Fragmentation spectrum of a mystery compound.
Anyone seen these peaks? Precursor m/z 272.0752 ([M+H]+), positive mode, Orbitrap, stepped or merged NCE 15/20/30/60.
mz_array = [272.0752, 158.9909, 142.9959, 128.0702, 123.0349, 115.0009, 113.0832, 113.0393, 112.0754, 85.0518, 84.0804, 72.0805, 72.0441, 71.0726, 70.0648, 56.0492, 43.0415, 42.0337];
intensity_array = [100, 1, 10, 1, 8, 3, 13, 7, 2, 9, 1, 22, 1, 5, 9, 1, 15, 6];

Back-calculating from [M+H]+, 272.0752 - 1.0073 yields a neutral mass of 271.0679 Da.
For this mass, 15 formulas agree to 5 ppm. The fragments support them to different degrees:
C12H14FNO3S +0.3 ppm, 100%
C7H15ClFN5OS +3.5 ppm, 83%
C9H15F2NO4S -3.9 ppm, 90%
C6H15FN5O2PS +4.1 ppm, 93%
C12H14FNO3S (+0.3 ppm, RDBE 6) gives the best fit to the product ions.
Subformula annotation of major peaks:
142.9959 C6H4FOS+, loss of C6H11NO2
123.0349 C3H9NO2S+, loss of C9H6FO
113.0832 C6H11NO+, loss of C6H4FO2S
85.0518 C4H7NO+, loss of C8H8FO2S
72.0805 C4H10N+, loss of C8H5FO3S
70.0648 C4H8N+, loss of C8H7FO3S; pyrrolinium (proline/pyrrolidine immonium)
43.0415 C2H5N+, loss of C10H10FO3S
Proposed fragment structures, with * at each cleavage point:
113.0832 *CC(=O)N1CCCC1
72.0805 *N1CCCC1
70.0648 *N1CCCC1
Record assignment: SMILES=O=C(CS(=O)(=O)c1ccc(F)cc1)N1CCCC1; formula=C12H14FNO3S
